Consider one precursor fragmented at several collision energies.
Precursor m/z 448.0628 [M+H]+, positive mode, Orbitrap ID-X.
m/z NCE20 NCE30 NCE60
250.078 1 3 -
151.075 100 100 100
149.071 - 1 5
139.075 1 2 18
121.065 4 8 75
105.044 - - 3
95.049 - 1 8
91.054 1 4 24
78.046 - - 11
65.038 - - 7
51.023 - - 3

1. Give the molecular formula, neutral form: C19H17N3O6S2
2. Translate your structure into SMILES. COc1ccc(CN(c2nccs2)S(=O)(=O)c2ccc3[nH]c(=O)oc3c2)c(OC)c1
3. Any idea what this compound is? N-(2,4-Dimethoxybenzyl)-2-oxo-N-(thiazol-2-yl)-2,3-dihydrobenzo[d]oxazole-6-sulfonamide
